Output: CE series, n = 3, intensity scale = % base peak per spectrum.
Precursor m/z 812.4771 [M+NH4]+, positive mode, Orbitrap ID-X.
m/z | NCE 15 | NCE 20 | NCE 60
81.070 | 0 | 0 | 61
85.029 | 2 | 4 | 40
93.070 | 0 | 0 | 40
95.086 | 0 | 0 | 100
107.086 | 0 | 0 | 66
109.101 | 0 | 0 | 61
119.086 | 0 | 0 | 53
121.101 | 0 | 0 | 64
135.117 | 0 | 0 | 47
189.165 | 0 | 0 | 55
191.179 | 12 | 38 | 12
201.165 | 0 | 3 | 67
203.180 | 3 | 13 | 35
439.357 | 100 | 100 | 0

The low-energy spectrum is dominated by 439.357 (C30H47O2+), the high-energy spectrum by 95.086 (C7H11+).
Formula: C42H66O14
Class: Prenol lipids
Np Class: Terpenoids; Triterpenoids; Oleanane triterpenoids
Name: Zingibroside R1
Smiles: CC1(C)CCC2(C(=O)O)CCC3(C)C(=CCC4C5(C)CCC(OC6OC(C(=O)O)C(O)C(O)C6OC6OC(CO)C(O)C(O)C6O)C(C)(C)C5CCC43C)C2C1
